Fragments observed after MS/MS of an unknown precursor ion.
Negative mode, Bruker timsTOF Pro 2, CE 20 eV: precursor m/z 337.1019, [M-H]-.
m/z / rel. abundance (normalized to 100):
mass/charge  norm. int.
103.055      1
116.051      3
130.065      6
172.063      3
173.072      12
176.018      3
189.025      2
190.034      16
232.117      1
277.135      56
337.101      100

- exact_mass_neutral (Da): 338.1089
- Molecular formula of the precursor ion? C19H17N2O2S-
- List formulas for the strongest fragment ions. 190.034 C10H8NOS-, 130.065 C9H8N-, 116.051 C8H6N-
- Fragment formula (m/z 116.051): C8H6N-
- The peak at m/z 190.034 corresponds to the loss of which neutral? C9H9NO
- Suggest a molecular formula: C19H18N2O2S
- Anyone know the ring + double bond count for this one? 12
- Functional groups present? amide; benzene ring; thiazole
- SMILES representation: CC(NC(=O)Cn1cc(-c2ccccc2)sc1=O)c1ccccc1
